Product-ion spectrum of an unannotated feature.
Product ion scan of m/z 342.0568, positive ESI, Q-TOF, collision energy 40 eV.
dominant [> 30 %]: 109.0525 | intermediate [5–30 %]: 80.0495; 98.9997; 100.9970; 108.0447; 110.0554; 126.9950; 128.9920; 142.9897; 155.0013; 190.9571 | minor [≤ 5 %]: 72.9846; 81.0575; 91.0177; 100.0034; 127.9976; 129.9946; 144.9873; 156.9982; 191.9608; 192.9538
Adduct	[M+H]+
Formula	C15H16ClNO4S
Smiles	CCCOc1cc(S(=O)(=O)Nc2ccccc2O)ccc1Cl
